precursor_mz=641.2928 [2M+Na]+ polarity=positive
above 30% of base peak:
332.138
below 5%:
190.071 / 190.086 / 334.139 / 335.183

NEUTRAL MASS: 309.1511
FORMULA: C15H23N3O2S
SMILES: c1nc(NC(=O)C(C(C)C)N2CCCC2=O)sc1C(C)C
INSTRUMENT: Bruker timsTOF Pro 2
COLLISION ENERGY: 40 eV
CCS: 248.9
